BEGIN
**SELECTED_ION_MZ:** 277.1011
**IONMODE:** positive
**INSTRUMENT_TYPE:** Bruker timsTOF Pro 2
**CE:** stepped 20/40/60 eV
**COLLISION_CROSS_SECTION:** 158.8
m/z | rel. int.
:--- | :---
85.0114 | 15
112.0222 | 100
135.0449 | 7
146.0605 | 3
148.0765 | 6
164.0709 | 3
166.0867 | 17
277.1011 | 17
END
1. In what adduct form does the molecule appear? [M+H]+
2. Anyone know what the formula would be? C14H16N2O2S
3. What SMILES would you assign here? Cc1ncsc1CN(C)Cc1ccccc1C(=O)O
